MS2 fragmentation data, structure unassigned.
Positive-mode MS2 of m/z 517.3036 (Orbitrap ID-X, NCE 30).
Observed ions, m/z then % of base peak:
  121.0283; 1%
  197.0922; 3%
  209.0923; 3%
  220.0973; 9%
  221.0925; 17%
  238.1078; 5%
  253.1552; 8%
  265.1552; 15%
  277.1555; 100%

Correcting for [M+H]+, the parent compound comes out at 517.3036 - 1.0073 = 516.2963 Da.
We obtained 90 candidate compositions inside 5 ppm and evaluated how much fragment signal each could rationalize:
C25H45N2O7P -0.2 ppm, 100%
C24H41FN4O7 +0.8 ppm, 100%
C20H40N10O4S +1.7 ppm, 100%
C27H40N4O6 +3.0 ppm, 100%
Rather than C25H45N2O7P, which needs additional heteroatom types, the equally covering C27H40N4O6 is selected (+3.0 ppm, RDBE 10).
Key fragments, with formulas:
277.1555 C15H21N2O3+, loss of C12H20N2O3
265.1552 C14H21N2O3+, loss of C13H20N2O3
253.1552 C13H21N2O3+, loss of C14H20N2O3
221.0925 C11H13N2O3+, loss of C16H28N2O3
220.0973 C12H14NO3+, loss of C15H27N3O3
197.0922 C9H13N2O3+, loss of C18H28N2O3
Assigned: DiBAC4(3) / C27H40N4O6 / N1(CCCC)C(=O)C(=CC=CC2C(=O)N(CCCC)C(=O)N(CCCC)C2=O)C(=O)N(CCCC)C1=O
